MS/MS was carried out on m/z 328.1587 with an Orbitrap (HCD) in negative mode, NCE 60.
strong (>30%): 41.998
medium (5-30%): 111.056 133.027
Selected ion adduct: [M-H]-. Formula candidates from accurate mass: C14H21F2N5O2 (-1.1 ppm), C11H28ClN5O2S (+2.3 ppm), C17H20FN5O (+2.4 ppm), C11H22F3N5O3 (-4.6 ppm); 17 CHNOPSFCl formulas within 5 ppm. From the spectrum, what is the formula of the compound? C14H21F2N5O2. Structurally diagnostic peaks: 41.998 = cyanate. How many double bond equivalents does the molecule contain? 6. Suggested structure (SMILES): CC(C)Cn1ncc(NC(=O)N2CCNC(=O)C2C)c1C(F)F.
